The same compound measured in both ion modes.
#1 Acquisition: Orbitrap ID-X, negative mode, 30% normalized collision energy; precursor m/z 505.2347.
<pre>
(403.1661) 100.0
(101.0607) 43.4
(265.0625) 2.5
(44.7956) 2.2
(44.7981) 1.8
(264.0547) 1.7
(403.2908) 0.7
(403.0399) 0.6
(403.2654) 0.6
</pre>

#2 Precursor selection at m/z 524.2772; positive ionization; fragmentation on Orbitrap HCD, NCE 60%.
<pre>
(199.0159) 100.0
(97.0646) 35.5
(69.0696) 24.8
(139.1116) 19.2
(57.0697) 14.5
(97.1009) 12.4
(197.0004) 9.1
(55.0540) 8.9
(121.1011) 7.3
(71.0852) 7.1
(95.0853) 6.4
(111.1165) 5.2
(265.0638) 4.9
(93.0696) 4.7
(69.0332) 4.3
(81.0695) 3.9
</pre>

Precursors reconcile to 506.2420 from 505.2347 as [M-H]-; 506.2434 from 524.2772 as [M+NH4]+.
FORMULA	C28H39ClO6
FRAGMENTS	from the [M-H]- precursor, 403.1661 C23H28ClO4-; 101.0607 C5H9O2-
CLASS	Organic oxygen compounds > Organooxygen compounds > Carbonyl compounds
SMILES	CC(=CCc1c(O)c(Cl)c(C)c(C=O)c1O)C(CC1(C)C(C)CCC(=O)C1C)OC(=O)CC(C)C
NAME	Cylindrol A4
